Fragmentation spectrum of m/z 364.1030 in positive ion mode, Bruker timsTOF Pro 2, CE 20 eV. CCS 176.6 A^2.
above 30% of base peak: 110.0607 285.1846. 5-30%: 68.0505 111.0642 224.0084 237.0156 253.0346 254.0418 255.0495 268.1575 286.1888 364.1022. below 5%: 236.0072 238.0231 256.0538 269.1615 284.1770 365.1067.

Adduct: [M+H]+
Neutral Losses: Br (a bromine radical) to 285.1846
Formula: C17H22BrN3O
Smiles: c1cc(Br)ccc1N1CCC(CNCc2c(C)noc2C)C1
